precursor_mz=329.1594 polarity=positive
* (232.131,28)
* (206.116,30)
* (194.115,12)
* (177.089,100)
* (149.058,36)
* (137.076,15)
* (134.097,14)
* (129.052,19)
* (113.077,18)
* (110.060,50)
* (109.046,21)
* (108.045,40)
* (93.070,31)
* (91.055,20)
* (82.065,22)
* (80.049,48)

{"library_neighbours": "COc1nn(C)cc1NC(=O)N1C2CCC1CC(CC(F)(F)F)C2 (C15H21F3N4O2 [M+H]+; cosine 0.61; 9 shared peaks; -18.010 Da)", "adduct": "[M+H]+", "neutral_mass": "328.1511", "candidate_formulas": "C11H21N8O2P (-1.2 ppm), C14H24ClF3N2O (-2.4 ppm), C15H19F3N4O (+3.1 ppm), C16H28Cl2F2 (-4.5 ppm); 46 CHNOPSFCl formulas within 10 ppm", "formula": "C15H19F3N4O", "smiles": "C=CCn1cc(C(=O)N2C3CCC2CC(CC(F)(F)F)C3)nn1", "instrument": "Bruker timsTOF Pro 2", "collision_energy": "40 eV", "ccs": "172.9"}
